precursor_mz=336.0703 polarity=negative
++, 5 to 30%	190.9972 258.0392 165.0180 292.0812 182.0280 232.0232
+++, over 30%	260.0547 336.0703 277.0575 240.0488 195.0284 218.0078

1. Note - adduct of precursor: [M-H]-
2. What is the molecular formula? C16H16FNO4S
3. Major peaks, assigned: 260.0547 C14H11FNOS-; 240.0488 C14H10NOS-; 195.0284 C10H8FOS-
4. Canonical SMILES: COCc1c(C(=O)N2CCCC2C(=O)O)sc2cccc(F)c12
5. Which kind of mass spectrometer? Bruker timsTOF Pro 2
6. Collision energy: 20/40/60 eV combined
7. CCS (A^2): 176.7
